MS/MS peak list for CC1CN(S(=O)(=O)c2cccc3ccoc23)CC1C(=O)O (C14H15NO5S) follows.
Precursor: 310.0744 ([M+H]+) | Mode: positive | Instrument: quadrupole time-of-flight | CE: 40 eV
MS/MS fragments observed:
212.1077 0.071
183.0685 0.038
180.9961 0.143 C8H5O3S+
117.0343 1.000 C8H5O+
107.0498 0.026
89.0397 0.277 C7H5+
